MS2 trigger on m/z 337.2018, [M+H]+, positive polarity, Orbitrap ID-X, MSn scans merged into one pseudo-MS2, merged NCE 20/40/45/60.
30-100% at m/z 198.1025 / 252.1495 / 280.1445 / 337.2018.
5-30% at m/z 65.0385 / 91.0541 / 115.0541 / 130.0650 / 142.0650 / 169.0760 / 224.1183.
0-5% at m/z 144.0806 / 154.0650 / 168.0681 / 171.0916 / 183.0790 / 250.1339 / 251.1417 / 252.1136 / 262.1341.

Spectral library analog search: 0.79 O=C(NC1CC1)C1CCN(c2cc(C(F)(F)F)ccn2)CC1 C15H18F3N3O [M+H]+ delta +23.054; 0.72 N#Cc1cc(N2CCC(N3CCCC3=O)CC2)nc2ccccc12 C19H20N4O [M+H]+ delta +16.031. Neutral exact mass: 336.1950. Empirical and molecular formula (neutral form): C20H24N4O. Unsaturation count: 11. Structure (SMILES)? Cc1ccccc1-c1ccc(N2CCC(C(=O)NC3CC3)CC2)nn1.
